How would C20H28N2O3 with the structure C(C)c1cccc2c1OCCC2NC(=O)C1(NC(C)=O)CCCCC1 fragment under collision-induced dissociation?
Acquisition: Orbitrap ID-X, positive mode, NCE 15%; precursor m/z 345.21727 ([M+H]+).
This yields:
strong (>30%): 161.09618
medium (5-30%): 168.10217 185.12877
weak (<5%): 140.10709
